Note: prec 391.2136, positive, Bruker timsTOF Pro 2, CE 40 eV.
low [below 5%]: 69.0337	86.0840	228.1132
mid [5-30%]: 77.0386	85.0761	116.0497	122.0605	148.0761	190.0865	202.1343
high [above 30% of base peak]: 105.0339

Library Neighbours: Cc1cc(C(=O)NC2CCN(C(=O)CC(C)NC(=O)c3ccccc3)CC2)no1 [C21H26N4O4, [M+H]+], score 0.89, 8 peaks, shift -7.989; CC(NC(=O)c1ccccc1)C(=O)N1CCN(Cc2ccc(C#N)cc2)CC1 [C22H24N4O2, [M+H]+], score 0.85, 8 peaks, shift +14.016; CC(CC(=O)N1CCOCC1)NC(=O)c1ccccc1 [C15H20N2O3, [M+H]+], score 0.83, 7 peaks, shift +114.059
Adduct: [M+H]+
Neutral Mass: 390.2056
Formula: C23H26N4O2
Fragments: 202.1343 C12H16N3+; 190.0865 C11H12NO2+; 148.0761 C9H10NO+; 122.0605 C7H8NO+; 116.0497 C8H6N+; 105.0339 C7H5O+; 85.0761 C4H9N2+; 77.0386 C6H5+
Smiles: CC(CC(=O)N1CCN(Cc2ccc(C#N)cc2)CC1)NC(=O)c1ccccc1
